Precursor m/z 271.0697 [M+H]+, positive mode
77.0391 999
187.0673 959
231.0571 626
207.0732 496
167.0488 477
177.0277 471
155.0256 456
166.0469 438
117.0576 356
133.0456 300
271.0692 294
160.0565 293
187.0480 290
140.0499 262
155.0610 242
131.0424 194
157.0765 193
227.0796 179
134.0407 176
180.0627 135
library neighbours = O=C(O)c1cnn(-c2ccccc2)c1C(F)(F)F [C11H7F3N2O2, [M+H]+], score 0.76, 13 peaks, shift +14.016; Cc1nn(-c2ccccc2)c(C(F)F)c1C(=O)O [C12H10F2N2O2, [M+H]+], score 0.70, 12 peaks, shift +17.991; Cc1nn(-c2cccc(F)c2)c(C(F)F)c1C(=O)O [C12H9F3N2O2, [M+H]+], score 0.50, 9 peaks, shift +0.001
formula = C12H9F3N2O2
fragments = 231.0571 C12H8FN2O2+; 207.0732 C11H9F2N2+; 177.0277 C6H4F3N2O+; 155.0256 C6H4FN2O2+; 77.0391 C6H5+
rdbe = 8
name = 3-methyl-1-phenyl-5-(trifluoromethyl)-1H-pyrazole-4-carboxylic acid
smiles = Cc1nn(-c2ccccc2)c(C(F)(F)F)c1C(=O)O
instrument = Bruker timsTOF Pro 2
collision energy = 40 eV
